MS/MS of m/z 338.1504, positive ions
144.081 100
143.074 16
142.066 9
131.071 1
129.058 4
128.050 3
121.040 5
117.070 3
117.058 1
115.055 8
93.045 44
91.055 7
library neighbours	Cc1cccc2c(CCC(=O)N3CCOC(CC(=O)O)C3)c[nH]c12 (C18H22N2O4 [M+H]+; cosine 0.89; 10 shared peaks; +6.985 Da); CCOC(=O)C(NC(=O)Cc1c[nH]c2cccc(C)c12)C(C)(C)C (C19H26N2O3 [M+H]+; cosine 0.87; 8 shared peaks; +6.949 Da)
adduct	[M+H]+
neutral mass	337.1426
formula	C19H19N3O3
smiles	CCOC(=O)c1ncccc1NC(=O)Cc1c[nH]c2c(C)cccc12
instrument	Bruker timsTOF Pro 2
collision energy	60 eV
ccs	176.0
